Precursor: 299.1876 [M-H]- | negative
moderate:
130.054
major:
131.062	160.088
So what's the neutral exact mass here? 300.1950
Molecular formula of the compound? C17H24N4O
Identify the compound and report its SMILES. CC1CCCCC1NC(=O)NCCc1nc2ccccc2[nH]1
MS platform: Bruker timsTOF Pro 2
Which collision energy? 20/40/60 eV combined
CCS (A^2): 187.6
